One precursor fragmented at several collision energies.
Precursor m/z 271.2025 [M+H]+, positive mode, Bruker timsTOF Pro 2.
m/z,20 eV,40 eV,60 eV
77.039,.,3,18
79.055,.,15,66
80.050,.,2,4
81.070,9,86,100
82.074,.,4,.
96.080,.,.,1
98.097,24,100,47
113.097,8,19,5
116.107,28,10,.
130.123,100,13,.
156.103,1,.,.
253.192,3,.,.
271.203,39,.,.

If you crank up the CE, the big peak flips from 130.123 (C7H16NO+) to 81.070 (C6H9+).
Assigned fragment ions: 130.123 C7H16NO+, 116.107 C6H14NO+, 113.097 C7H13O+, 98.097 C6H12N+, 81.070 C6H9+, 79.055 C6H7+, 77.039 C6H5+. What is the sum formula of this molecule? C14H26N2O3. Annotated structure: COC1CCCC(NC(=O)NCC2CCC(O)C2)C1.
